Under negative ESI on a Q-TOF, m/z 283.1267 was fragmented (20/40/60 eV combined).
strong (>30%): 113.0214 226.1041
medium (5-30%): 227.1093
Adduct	[M-H]-
Formula	C14H18F2N2O2
Fragments	226.1041 C12H14F2NO-; 113.0214 C6H3F2-
Smiles	CCCCC(=O)NC(C(=O)NC)c1ccc(F)c(F)c1
Name	N-[(3,4-difluorophenyl)(methylcarbamoyl)methyl]pentanamide
